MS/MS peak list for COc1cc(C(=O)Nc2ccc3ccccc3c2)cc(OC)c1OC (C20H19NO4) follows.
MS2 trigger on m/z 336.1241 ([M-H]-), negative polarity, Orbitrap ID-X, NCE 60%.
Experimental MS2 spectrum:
41.9980|17[CNO-] 49.0078|24 81.0339|19
109.0289|29 120.0084|29 135.0318|33
137.0236|100 234.0551|24 262.0499|88
288.0657|19[C18H10NO3-] 291.0529|85 306.0763|61[C18H12NO4-]
